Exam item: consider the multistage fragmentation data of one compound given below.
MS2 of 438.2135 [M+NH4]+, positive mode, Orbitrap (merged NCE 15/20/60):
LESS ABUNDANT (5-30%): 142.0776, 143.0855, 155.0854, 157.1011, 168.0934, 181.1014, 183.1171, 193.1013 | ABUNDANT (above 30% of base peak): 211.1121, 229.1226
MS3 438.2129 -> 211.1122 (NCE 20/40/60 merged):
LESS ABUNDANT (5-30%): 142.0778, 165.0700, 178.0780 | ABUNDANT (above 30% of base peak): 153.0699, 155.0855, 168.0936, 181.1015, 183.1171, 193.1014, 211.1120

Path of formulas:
C22H32NO8+ -(C7H17NO7)-> C15H15O+
Q: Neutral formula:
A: C22H28O8
Q: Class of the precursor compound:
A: Lipids and lipid-like molecules / Prenol lipids
Q: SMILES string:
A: C=C1C(=O)OC2C=C(C)C(OC(C)=O)CC=C(C)CC(OC(=O)C(=CCO)CO)C12
Q: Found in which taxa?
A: Schkuhria pinnata, Eupatorium cannabinum and 9 more
